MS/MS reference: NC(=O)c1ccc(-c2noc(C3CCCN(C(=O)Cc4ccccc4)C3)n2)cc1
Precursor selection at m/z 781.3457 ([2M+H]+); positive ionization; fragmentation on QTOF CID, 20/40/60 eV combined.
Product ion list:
# above 30% of base peak
391.177
# 5-30%
273.136 / 112.076
# below 5%
230.118 / 91.054 / 84.081
CCS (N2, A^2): 265.4
